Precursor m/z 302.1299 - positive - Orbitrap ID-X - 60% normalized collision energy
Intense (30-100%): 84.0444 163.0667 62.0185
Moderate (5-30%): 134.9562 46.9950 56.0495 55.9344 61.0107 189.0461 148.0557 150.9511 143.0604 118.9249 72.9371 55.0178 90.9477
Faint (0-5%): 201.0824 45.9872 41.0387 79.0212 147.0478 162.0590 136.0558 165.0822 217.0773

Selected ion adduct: [M+H]+. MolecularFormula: C16H16FN3O2. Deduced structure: CC(C(=O)Nc1cnc2c(F)cccc2c1)C1CCC(=O)N1.
